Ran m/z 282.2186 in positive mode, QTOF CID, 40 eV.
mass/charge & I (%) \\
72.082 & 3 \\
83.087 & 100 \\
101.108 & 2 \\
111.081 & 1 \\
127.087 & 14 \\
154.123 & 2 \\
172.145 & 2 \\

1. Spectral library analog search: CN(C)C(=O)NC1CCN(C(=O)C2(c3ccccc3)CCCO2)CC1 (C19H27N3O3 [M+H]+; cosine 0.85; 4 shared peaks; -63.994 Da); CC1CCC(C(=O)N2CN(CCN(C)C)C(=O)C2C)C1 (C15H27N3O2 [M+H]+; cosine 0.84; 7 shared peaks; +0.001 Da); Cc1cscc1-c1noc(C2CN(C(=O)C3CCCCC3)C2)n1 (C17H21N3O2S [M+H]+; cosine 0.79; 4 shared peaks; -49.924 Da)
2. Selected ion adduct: [M+H]+
3. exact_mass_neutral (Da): 281.2103
4. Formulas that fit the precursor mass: C8H27N9S (+1.1 ppm), C15H27N3O2 (+3.5 ppm), C8H24FN9O (+9.0 ppm); 6 CHNOPSFCl formulas within 10 ppm
5. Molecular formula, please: C15H27N3O2
6. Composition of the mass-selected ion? C15H28N3O2+
7. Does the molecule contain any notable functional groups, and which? amide, lactam, tertiary amine
8. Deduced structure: CC1C(=O)N(CCN(C)C)CN1C(=O)C1(C)CCCC1
